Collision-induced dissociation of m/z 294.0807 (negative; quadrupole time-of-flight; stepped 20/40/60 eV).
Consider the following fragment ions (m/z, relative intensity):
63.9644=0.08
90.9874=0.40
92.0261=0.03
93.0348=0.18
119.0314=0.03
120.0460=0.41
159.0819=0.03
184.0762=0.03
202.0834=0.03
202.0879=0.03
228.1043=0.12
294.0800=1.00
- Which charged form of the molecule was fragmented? [M-H]-
- Give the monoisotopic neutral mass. 295.0878
- Precursor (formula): C14H16NO4S-
- Fragment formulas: 228.1043 C14H14NO2-; 184.0762 C12H10NO-; 159.0819 C11H11O-; 120.0460 C7H6NO-; 93.0348 C6H5O-; 92.0261 C6H4O-; 90.9874 C2H3O2S-; 63.9644 O2S-
- What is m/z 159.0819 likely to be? C11H11O-
- Which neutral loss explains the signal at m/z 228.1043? H2O2S
- What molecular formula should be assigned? C14H17NO4S
- rdbe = 7
- Functional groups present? amide, benzene ring
- Inferred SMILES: S1(=O)(=O)CCC(C(=O)NC2CCOc3ccccc32)C1
